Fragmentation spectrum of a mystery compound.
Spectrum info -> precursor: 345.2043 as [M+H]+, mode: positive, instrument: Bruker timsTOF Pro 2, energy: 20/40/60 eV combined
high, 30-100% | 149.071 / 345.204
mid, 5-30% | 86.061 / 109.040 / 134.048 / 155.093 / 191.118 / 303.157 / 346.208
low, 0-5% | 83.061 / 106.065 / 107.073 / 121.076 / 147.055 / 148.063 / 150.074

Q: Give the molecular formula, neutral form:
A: C17H24N6O2
Q: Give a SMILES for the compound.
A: CC(C)N(C)c1cccc(NC(=O)N2CC(O)C(n3ccnn3)C2)c1
